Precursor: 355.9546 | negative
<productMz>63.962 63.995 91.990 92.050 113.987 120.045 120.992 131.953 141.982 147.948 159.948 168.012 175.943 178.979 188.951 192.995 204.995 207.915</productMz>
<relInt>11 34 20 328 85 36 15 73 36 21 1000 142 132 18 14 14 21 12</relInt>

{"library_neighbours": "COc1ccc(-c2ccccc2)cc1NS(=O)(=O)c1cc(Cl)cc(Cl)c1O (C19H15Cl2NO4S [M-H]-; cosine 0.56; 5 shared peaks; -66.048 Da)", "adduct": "[M-H]-", "neutral_mass": "356.9629", "candidate_formulas": "C8H10Cl2N5O3PS (-0.1 ppm), C13H6ClF2N3OS2 (+2.8 ppm), C14H9Cl2NO4S (-3.0 ppm), C7H14Cl2NO7PS (+3.7 ppm), C9H6ClF2N3O6S (-4.2 ppm); 46 CHNOPSFCl formulas within 5 ppm", "formula": "C14H9Cl2NO4S", "precursor_ion": "C14H8Cl2NO4S-", "fragments": "168.012 C7H6NO2S-, 120.045 C7H6NO-, 92.050 C6H6N-", "smiles": "O=C(c1cc(Cl)c(O)c(Cl)c1)N1CS(=O)(=O)c2ccccc21", "name": "Dotinurad", "instrument": "Orbitrap ID-X", "collision_energy": "NCE 60%"}
